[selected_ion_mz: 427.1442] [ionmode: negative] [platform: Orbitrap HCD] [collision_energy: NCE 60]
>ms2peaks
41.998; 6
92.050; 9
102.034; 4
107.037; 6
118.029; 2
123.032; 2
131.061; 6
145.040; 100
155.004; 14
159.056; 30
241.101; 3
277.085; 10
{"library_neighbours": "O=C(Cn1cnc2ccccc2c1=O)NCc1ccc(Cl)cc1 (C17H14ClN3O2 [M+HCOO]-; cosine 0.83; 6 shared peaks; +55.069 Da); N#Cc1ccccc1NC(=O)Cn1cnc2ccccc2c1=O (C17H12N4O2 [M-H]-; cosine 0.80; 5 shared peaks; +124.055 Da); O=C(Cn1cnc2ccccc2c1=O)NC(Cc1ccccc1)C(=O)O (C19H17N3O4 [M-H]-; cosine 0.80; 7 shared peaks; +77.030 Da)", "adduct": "[M-H]-", "neutral_mass": "428.1518", "formula": "C21H24N4O4S", "fragments": "241.101 C11H17N2O2S-, 102.034 C7H4N-, 92.050 C6H6N-, 41.998 CNO-", "diagnostic_ions": "41.998 = cyanate", "smiles": "CCCCN(C)S(=O)(=O)c1ccc(NC(=O)Cn2cnc3ccccc3c2=O)cc1", "name": "N-{4-[butyl(methyl)sulfamoyl]phenyl}-2-(4-oxoquinazolin-3(4H)-yl)acetamide"}
